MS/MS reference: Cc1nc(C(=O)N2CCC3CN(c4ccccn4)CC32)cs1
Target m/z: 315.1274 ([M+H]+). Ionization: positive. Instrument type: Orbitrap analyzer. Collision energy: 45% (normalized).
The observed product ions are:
mz:
107.0602; 126.0007; 144.0113; 173.1074; 193.0794; 221.0745; 297.1171; 315.1276
int:
31; 57; 100; 69; 9; 18; 20; 25
